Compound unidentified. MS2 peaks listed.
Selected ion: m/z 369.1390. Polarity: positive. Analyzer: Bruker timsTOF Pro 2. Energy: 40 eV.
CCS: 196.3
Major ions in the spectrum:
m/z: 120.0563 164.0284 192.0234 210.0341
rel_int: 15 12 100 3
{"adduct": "[M+H]+", "formula": "C19H20N4O2S", "smiles": "Cn1cc(-c2nc(C(=O)N3CCC(c4ccc(O)cc4)CC3)cs2)cn1"}
